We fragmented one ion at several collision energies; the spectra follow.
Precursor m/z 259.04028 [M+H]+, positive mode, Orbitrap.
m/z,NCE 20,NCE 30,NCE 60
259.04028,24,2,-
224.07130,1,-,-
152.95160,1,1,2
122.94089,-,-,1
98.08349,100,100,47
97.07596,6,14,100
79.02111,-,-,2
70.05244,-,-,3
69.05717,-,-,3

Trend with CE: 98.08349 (C5H10N2+) dominant early, 97.07596 (C5H9N2+) dominant late.
fragments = 98.08349 C5H10N2+; 97.07596 C5H9N2+
formula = C11H12Cl2N2O
smiles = c1ccc(Cl)c(OC(C)C2=NCCN2)c1Cl
name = Lofexidine
